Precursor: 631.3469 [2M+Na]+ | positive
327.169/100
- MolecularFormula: C17H24N2O3
- What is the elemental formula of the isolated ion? C34H48N4NaO6+
- Which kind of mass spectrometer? Bruker timsTOF Pro 2
- Which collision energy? 20 eV
- CCS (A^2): 262.3
